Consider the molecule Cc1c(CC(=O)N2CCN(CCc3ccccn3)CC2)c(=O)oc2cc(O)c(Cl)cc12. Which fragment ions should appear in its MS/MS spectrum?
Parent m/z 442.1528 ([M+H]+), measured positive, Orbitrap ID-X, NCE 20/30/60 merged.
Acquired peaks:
223.0154  1000 (C11H8ClO3+)
349.0947  466 (C17H18ClN2O4+)
442.1528  193 (C23H25ClN3O4+)
251.0102  170 (C12H8ClO4+)
99.0913  150 (C5H11N2+)
